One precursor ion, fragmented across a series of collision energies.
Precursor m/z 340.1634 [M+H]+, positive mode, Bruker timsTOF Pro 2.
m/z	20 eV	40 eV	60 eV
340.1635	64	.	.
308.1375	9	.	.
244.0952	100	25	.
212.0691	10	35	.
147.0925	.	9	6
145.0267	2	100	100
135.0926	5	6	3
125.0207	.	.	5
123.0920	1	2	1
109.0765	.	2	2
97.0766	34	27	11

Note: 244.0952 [C12H13F3NO+] is the top peak at low CE, replaced by 145.0267 [C7H4F3+] once the energy is high.
Major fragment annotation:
244.0952 C12H13F3NO+; 212.0691 C11H9F3N+; 145.0267 C7H4F3+; 97.0766 C5H9N2+
What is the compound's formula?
C17H20F3N3O
Candidate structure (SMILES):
C1(c2nc(C)c(C)[nH]2)CC(OC)CN1Cc1cc(F)c(F)cc1F
Compound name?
2-[(2S,4R)-4-methoxy-1-[(2,4,5-trifluorophenyl)methyl]pyrrolidin-2-yl]-4,5-dimethyl-1H-imidazole
